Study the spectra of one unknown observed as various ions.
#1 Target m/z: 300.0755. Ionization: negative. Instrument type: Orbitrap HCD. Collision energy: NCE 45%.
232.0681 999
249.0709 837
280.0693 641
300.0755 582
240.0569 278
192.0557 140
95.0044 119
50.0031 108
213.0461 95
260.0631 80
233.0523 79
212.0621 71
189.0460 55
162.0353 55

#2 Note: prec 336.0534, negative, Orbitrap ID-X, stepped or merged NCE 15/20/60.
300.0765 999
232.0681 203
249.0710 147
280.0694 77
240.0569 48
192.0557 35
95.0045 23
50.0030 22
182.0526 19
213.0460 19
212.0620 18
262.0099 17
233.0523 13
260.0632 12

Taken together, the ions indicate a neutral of 301.0828 from 300.0755 as [M-H]-, 301.0840 from 336.0534 as [M+Cl]-.
Empirical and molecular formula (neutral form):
C13H11F4N3O
Which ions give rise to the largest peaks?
from the [M+Cl]- precursor, 300.0765 C13H10F4N3O-; 280.0694 C13H9F3N3O-; 249.0710 C12H9F2N3O-; 240.0569 C13H7FN3O-; 232.0681 C12H8F2N3-
Compound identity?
N-[4-(difluoromethoxy)phenyl]-6-(difluoromethyl)-2-methylpyrimidin-4-amine
SMILES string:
Cc1nc(Nc2ccc(OC(F)F)cc2)cc(C(F)F)n1
